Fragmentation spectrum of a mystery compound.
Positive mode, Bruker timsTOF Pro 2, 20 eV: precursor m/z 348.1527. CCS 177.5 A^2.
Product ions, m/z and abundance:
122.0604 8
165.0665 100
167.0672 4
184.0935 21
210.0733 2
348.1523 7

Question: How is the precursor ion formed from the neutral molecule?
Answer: [M+H]+
Question: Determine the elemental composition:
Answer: C18H19F2N3O2
Question: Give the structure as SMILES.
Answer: COc1cccc(CNC(=O)N2CCCC2c2ccc(F)c(F)c2)n1
